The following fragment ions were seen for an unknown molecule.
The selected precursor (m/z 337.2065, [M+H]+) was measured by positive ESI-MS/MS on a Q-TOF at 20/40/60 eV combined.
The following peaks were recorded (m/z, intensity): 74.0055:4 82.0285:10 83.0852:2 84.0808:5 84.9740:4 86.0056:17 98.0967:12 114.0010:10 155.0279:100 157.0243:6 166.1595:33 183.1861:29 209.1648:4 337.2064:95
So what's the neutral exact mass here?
336.1984
Is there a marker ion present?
84.0808 = tetrahydropyridinium (piperidine type)
What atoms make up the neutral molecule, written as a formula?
C17H28N4OS
Functional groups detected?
amide, tertiary amine, aniline nitrogen, piperidine
Give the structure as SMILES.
CNc1snc(C)c1C(=O)NC1CCN(CC2CCCC2)CC1
